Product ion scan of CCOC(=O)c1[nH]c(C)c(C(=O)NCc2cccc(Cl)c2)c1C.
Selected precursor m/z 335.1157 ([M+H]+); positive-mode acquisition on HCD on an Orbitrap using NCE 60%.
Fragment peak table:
**Small** 89.0383, 94.0648, 96.0805
**Medium** 122.0598, 166.0498
**Large** 125.0150
